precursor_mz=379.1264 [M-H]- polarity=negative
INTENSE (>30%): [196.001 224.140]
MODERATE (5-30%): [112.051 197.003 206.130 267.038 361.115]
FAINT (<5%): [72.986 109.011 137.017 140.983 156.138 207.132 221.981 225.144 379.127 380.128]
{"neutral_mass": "380.1341", "candidate_formulas": "C14H28ClF3N2S2 (+0.6 ppm), C17H24N4O2S2 (-1.0 ppm), C14H25N2O8P (-3.1 ppm), C17H21FN4O3S (+4.8 ppm), C11H18F2N8O5 (-8.3 ppm); 127 CHNOPSFCl formulas within 10 ppm", "formula": "C17H24N4O2S2", "fragments": "361.115 C17H21N4OS2-, 267.038 C10H11N4OS2-, 196.001 C7H6N3S2-", "name": "1-[(1-hydroxycycloheptyl)methyl]-1-methyl-3-[3-(3-methylthiophen-2-yl)-1,2,4-thiadiazol-5-yl]urea", "smiles": "Cc1ccsc1-c1nsc(NC(=O)N(C)CC2(O)CCCCCC2)n1", "instrument": "Bruker timsTOF Pro 2", "collision_energy": "40 eV", "ccs": "199.0"}
